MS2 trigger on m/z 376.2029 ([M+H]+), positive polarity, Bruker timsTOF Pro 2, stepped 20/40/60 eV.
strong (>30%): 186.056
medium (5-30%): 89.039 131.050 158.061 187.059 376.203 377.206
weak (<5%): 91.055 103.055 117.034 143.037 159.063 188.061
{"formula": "C23H25N3O2", "smiles": "Cn1cc(C(=O)N2CCCN(Cc3ccccc3)CC2)c2ccccc2c1=O", "name": "4-(4-benzyl-1,4-diazepane-1-carbonyl)-2-methyl-1,2-dihydroisoquinolin-1-one"}
